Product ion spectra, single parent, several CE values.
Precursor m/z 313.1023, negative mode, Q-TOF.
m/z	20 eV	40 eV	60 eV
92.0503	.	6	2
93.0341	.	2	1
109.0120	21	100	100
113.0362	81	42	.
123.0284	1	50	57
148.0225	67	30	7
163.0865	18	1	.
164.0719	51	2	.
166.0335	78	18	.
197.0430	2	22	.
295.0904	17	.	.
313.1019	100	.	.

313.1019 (C17H17N2O2S-) dominates at low energy and 109.0120 (C6H5S-) at high energy.
adduct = [M-H]-
fragments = 295.0904 C17H15N2OS-, 197.0430 C13H9S-, 166.0335 C8H8NOS-, 163.0865 C9H11N2O-, 148.0225 C8H6NS-, 123.0284 C7H7S-, 113.0362 C4H5N2O2-, 109.0120 C6H5S-
formula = C17H18N2O2S
smiles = Cc1ccc(C(=O)NC(C)C(N)=O)c(Sc2ccccc2)c1
